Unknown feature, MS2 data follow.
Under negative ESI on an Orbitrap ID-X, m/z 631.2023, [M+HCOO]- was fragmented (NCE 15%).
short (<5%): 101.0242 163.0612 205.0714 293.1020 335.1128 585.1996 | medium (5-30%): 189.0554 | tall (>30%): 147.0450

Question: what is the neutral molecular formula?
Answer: C30H34O12
Question: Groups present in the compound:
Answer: ester; alcohol; glycoside; benzene ring
Question: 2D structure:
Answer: CC1OC(OCC2OC(OC(=O)C=Cc3ccccc3)C(O)C(O)C2O)C(O)C(OC(=O)C=Cc2ccccc2)C1O
